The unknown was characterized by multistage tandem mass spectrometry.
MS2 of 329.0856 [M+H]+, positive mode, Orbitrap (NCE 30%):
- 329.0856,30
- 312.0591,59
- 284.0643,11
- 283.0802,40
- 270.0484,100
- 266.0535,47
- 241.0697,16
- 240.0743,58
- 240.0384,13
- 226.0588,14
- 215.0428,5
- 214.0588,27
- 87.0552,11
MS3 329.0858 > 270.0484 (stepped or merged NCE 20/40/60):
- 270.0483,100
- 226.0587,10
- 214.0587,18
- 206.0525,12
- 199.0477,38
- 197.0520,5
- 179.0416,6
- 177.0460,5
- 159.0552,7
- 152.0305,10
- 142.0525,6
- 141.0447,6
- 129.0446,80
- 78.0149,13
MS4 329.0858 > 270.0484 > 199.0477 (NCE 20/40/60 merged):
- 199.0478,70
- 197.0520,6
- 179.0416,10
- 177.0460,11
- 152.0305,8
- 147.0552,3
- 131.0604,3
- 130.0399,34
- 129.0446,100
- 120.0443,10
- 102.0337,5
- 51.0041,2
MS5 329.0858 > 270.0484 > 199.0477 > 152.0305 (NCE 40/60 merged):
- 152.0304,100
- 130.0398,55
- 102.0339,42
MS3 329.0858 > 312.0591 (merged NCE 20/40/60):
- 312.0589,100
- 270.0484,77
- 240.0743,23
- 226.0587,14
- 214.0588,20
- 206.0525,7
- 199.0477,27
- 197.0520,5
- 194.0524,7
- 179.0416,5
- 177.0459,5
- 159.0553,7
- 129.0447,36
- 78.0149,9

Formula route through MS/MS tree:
C13H12F3N4O3+ -(C2H5NO)-> C11H7F3N3O2+ -(C2HNO2)-> C9H6F3N2+ -(CH2FN)-> C8H4F2N+
C13H12F3N4O3+ -(H3N)-> C13H9F3N3O3+
Formula: C13H11F3N4O3
Smiles: NC(=O)CC(Nc1nc(C(F)(F)F)nc2ccccc12)C(=O)O
